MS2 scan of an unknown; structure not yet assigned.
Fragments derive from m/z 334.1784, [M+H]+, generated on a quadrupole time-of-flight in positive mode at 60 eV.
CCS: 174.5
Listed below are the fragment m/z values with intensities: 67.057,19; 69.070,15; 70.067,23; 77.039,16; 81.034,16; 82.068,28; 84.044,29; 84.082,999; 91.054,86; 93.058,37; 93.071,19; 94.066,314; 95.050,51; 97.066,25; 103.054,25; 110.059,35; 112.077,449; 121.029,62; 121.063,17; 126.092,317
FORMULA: C17H23N3O4
SMILES: CNC(=O)C1CCN(C(=O)NCC2COc3ccccc3O2)CC1
